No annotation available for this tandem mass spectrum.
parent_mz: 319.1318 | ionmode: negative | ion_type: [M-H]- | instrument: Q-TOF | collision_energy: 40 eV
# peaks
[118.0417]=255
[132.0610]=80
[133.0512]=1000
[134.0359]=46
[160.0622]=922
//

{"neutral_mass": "320.1386", "precursor_ion": "C17H15N6O-", "fragments": "160.0622 C7H6N5-, 134.0359 C6H4N3O-, 133.0512 C6H5N4-", "formula": "C17H16N6O", "rdbe": "13", "groups": "urea, benzene ring, pyrazole, pyrimidine", "smiles": "O=C(Nc1cnn(-c2ncccn2)c1)NC1CCc2ccccc21"}
